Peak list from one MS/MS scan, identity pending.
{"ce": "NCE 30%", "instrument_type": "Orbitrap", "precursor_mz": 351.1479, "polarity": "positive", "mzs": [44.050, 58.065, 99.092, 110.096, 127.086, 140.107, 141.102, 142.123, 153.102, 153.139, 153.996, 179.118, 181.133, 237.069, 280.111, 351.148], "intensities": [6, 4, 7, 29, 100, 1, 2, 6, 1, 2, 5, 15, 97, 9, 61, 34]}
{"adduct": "[M+H]+", "precursor_ion": "C16H23N4O3S+", "formula": "C16H22N4O3S", "rdbe": "8", "smiles": "C(=O)(NC1CCN(C2CCN(C)C2=O)CC1)c1ccc(C(N)=O)s1"}
